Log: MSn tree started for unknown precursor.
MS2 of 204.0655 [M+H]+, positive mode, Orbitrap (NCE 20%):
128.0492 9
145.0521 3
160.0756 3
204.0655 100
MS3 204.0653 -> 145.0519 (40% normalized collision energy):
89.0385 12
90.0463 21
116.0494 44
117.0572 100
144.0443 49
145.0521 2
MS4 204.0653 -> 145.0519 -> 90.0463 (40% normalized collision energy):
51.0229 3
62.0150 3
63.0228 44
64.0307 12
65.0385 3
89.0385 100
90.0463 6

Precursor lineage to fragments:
C11H10NO3+ -(C2H3O2)-> C9H7NO+ -(C2HNO)-> C7H6+
FORMULA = C11H9NO3
NAME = 3-methoxyquinoline-4-carboxylic acid
SMILES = COc1cnc2ccccc2c1C(=O)O
